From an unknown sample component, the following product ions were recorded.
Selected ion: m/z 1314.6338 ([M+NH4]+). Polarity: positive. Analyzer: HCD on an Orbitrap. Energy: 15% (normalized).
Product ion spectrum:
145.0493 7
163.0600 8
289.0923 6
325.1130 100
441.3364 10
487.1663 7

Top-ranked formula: C60H96O30. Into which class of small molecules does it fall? Prenol lipids / Terpene glycosides. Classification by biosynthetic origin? Terpenoids / Triterpenoids. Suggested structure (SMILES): CC1(C)CCC2(C(=O)OC3OC(COC4OC(CO)C(O)C(O)C4OC4OC(CO)C(O)C(O)C4O)C(O)C(OC4OC(CO)C(O)C(O)C4O)C3O)CCC3(C)C(=CCC4C5(C)CCC(O)C(C)(C(=O)OC6OC(CO)C(O)C(O)C6O)C5CCC43C)C2C1. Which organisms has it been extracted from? Gypsophila vaccaria, Gypsophila arabica.
